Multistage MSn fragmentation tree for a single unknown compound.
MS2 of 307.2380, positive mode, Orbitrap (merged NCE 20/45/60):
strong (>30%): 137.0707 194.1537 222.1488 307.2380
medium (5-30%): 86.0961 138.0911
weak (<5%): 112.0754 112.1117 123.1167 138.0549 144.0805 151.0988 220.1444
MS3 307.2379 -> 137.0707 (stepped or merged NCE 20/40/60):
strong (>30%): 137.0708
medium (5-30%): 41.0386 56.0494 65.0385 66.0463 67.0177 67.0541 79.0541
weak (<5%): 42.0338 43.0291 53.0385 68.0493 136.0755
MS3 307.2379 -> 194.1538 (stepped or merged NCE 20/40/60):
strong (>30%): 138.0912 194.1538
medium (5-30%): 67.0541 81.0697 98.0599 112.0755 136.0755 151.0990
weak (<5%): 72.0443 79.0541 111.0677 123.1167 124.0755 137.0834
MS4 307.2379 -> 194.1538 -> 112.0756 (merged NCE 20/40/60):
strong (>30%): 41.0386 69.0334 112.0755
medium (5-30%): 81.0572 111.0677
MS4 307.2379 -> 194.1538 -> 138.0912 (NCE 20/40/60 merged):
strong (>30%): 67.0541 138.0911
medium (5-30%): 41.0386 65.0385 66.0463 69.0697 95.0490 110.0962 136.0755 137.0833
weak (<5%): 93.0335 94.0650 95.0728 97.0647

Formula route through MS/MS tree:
C18H31N2O2+ -(C6H11NO)-> C12H20NO+ -(C6H10)-> C6H10NO+
C18H31N2O2+ -(C6H11NO)-> C12H20NO+ -(C4H8)-> C8H12NO+
What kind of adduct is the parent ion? [M+H]+. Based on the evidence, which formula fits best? C18H30N2O2. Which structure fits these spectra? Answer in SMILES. CC12CCC(C(=O)NCCN3CCCCC3)(CC1=O)C2(C)C.
